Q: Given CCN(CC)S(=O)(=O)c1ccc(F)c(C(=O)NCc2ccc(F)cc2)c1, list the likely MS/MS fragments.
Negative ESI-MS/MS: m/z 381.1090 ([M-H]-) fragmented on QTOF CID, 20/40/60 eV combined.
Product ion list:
strong (>30%): 230.066
medium (5-30%): 94.022 110.017 136.044 157.984 381.109
weak (<5%): 63.962 64.970 122.041 150.036
Collision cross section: 189.7
